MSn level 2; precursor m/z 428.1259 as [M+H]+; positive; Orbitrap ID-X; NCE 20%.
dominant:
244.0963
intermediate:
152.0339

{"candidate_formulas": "C23H22ClNO5 (-0.1 ppm), C19H23FNO7P (-2.3 ppm), C16H20Cl2FN9 (-3.9 ppm); 112 CHNOPSFCl formulas within 5 ppm", "formula": "C23H22ClNO5", "smiles": "c1cc(Cl)cc(C(=O)C(C)OC(=O)CCN2C(=O)C3C4C=CC(C5CC45)C3C2=O)c1"}
